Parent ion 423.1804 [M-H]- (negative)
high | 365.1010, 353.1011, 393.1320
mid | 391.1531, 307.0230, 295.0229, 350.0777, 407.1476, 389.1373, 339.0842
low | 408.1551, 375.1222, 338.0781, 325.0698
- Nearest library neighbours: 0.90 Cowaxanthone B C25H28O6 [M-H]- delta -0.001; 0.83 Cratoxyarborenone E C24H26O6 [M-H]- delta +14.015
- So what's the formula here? C25H28O6
- Which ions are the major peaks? 393.1320 C23H21O6-; 391.1531 C24H23O5-; 353.1011 C20H17O6-
- How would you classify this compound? 1-benzopyrans
- Natural-product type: Shikimates and Phenylpropanoids; Xanthones; Plant xanthones
- Annotation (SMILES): COc1cc2oc3cc(O)c(OC)c(CC=C(C)C)c3c(=O)c2c(O)c1CC=C(C)C
- Which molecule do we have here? beta-Mangostin
- Common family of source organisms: Clusiaceae
- Instrument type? Orbitrap ID-X
- Energy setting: 45% (normalized)
